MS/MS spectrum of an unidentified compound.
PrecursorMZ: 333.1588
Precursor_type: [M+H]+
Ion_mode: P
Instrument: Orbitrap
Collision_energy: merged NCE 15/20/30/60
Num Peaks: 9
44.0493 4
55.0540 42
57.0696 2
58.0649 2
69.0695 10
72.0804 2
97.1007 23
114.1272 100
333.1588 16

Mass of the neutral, [M+H]+ basis: 333.1588 - 1.0073 = 332.1515 Da
Taking C13H24N4O4S from the 25 candidates at 5 ppm (-0.9 ppm error, RDBE 4).
The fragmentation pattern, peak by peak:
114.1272 C7H16N+, loss of C6H9N3O4S
97.1007 C7H13+, loss of C6H12N4O4S
55.0540 C4H7+, loss of C9H18N4O4S
These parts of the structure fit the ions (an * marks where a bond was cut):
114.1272 *C(C)(CN)CC(C)C
97.1007 *CC(*)(C)CC(C)C
55.0540 *CC(C)C
Solution: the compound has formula C13H24N4O4S and SMILES CC(C)CC(C)(CN)NS(=O)(=O)c1cn(C)c(=O)n(C)c1=O.
